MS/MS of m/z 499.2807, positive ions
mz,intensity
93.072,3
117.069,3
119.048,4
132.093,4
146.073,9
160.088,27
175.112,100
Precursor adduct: [2M+H]+
Which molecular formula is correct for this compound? C14H19NO3
What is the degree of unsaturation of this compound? 6
Candidate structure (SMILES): COc1ccc2c(c1)CCCC2CNC(=O)CO
Instrument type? Bruker timsTOF Pro 2
Energy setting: 60 eV
Collision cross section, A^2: 211.4
